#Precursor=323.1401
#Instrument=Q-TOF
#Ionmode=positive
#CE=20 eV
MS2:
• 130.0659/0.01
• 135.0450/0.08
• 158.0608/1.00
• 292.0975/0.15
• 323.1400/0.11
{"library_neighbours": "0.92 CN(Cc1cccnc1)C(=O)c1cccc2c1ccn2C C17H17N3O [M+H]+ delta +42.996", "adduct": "[M+H]+", "candidate_formulas": "C16H19FN2O4 (-0.2 ppm), C16H25ClF2S (-1.7 ppm), C9H19FN8O2S (-2.3 ppm), C19H18N2O3 (+3.4 ppm), C19H21ClF2 (+8.8 ppm); 46 CHNOPSFCl formulas within 10 ppm", "formula": "C19H18N2O3", "neutral_losses": "CH5N (methylamine) to 292.0975", "diagnostic_ions": "135.0450 = methylenedioxybenzyl or methoxybenzoyl", "smiles": "COc1cccc(C(=O)N(C)Cc2cc3ccccc3[nH]c2=O)c1"}
